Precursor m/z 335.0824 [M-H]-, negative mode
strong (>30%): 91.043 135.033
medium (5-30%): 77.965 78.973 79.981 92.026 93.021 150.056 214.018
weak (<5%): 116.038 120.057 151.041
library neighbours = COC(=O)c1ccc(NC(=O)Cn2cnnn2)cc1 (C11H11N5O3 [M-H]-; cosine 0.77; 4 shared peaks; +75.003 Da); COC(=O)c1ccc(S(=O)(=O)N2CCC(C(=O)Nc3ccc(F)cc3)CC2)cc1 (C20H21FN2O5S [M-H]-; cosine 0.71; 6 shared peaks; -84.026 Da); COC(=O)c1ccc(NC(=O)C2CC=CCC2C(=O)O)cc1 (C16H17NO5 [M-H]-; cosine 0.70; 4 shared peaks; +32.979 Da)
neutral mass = 336.0892
candidate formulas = C14H16N4O4S (+1.3 ppm), C16H17ClF4O (-2.2 ppm), C11H14F6N2O3 (-3.5 ppm); 94 CHNOPSFCl formulas within 10 ppm
formula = C14H16N4O4S
fragments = 214.018 C8H8NO4S-; 93.021 C3HN4-; 79.981 H2NO2S-; 78.973 HNO2S-; 77.965 NO2S-
smiles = COC(=O)c1cccc(S(=O)(=O)NC2(c3nnc[nH]3)CCC2)c1
instrument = Bruker timsTOF Pro 2
collision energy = 60 eV
ccs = 175.3
